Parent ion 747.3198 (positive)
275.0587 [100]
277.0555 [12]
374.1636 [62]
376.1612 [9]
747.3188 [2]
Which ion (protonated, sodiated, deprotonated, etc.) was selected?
[2M+H]+
Assigned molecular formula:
C20H24ClN3O2
What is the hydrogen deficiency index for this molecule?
10
Canonical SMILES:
CC1CCCCN1C(=O)c1ccc(NCc2ccn(C)c(=O)c2)cc1Cl
Instrument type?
Bruker timsTOF Pro 2
CE:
stepped 20/40/60 eV
CCS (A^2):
267.1
